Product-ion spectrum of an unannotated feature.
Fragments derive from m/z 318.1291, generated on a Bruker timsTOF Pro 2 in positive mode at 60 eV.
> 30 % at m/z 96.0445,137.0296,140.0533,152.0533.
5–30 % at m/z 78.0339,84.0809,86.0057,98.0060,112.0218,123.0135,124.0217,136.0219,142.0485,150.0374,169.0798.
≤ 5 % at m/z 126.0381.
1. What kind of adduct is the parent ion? [M+H]+
2. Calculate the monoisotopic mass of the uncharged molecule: 317.1198
3. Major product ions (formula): 152.0533 C8H10NS+; 140.0533 C7H10NS+; 137.0296 C7H7NS+; 98.0060 C4H4NS+; 96.0445 C5H6NO+
4. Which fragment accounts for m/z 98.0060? C4H4NS+
5. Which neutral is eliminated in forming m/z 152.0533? C8H10N2O2
6. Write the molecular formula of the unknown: C16H19N3O2S
7. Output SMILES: O=C(CCn1ccccc1=O)N1CCCC(c2nccs2)C1
